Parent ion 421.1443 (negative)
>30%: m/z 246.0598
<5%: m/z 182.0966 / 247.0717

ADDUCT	[M+HCOO]-
NEUTRAL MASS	376.1457
CANDIDATE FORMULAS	C19H24N2O4S (+1.1 ppm), C15H17F5N6 (+6.9 ppm), C19H21FN2O5 (+7.0 ppm), C14H28ClF2N2O3P (-8.8 ppm); 109 CHNOPSFCl formulas within 10 ppm
FORMULA	C19H24N2O4S
SMILES	C(NC(=O)CCN(c1ccccc1)S(=O)(=O)c1ccc(C)cc1)C(C)O
INSTRUMENT	Bruker timsTOF Pro 2
COLLISION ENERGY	40 eV
CCS	193.4
